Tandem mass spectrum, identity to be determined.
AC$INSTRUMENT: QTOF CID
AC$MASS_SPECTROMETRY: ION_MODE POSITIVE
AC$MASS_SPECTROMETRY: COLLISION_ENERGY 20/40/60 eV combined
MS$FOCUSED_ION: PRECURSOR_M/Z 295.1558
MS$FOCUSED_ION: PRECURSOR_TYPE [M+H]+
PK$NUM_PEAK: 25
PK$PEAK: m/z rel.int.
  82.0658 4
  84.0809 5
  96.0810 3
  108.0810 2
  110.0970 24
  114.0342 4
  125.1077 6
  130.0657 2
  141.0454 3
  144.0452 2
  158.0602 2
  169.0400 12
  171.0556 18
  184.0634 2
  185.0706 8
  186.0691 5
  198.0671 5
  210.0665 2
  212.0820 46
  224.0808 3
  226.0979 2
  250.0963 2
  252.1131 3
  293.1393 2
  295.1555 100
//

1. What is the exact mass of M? 294.1481
2. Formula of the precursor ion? C17H19N4O+
3. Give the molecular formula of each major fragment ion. 212.0820 C12H10N3O+; 171.0556 C10H7N2O+; 110.0970 C7H12N+
4. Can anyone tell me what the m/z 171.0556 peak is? C10H7N2O+
5. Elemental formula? C17H18N4O
6. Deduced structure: c1ccc2c(c1)oc1c(N3CCN4CCCC4C3)ncnc12
